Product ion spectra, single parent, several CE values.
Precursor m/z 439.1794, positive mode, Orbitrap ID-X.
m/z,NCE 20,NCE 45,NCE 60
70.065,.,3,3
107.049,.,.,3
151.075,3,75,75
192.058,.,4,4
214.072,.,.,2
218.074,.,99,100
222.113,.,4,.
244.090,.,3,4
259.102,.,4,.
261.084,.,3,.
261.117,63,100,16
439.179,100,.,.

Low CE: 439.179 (C23H27N4O3S+) most intense. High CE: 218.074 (C11H12N3S+) most intense.
ADDUCT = [M+H]+
FORMULA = C23H26N4O3S
NAME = 2-(3,4-DIMETHOXYPHENYL)-1-{4-[5-(4-METHYL-1,3-THIAZOL-2-YL)PYRIDIN-2-YL]PIPERAZIN-1-YL}ETHAN-1-ONE
SMILES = COc1ccc(CC(=O)N2CCN(c3ccc(-c4nc(C)cs4)cn3)CC2)cc1OC
